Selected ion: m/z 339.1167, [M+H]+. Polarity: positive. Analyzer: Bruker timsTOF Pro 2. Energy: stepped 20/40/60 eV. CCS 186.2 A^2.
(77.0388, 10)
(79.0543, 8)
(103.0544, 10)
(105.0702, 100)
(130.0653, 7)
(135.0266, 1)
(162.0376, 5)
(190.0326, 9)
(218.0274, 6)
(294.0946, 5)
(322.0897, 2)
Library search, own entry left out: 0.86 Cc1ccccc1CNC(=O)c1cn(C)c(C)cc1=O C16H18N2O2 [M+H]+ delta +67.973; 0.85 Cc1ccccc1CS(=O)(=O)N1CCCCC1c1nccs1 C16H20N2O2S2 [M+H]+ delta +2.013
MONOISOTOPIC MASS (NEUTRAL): 338.1089
Formula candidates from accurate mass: C17H12F2N6 (+0.8 ppm), C19H18N2O2S (+1.6 ppm), C17H23O3PS (-3.3 ppm), C8H20F2N4O6S (+6.7 ppm), C11H16F6N2O3 (+8.6 ppm); 80 CHNOPSFCl formulas within 10 ppm
Candidate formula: C19H18N2O2S
Diagnostic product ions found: 77.0388 = phenyl
Compute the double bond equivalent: 12
Which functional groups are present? amide; benzene ring; thiazole
Structure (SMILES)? c1(CNC(=O)Cn2cc(-c3ccccc3)sc2=O)ccccc1C
